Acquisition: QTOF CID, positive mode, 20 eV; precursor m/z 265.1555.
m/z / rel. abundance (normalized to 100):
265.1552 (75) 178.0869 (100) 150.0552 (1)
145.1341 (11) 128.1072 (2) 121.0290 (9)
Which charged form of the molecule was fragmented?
[M+H]+
Enter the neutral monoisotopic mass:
264.1474
Which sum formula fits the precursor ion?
C14H21N2O3+
Base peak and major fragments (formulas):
178.0869 C10H12NO2+; 145.1341 C7H17N2O+; 121.0290 C7H5O2+
Looking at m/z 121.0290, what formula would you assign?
C7H5O2+
Which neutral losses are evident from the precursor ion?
C4H9NO (morpholine) to 178.0869
Which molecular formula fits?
C14H20N2O3
Total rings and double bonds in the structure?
6
Notes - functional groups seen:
amide, phenol, tertiary amine, benzene ring, morpholine
Output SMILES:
O=C(NCCCN1CCOCC1)c1ccccc1O
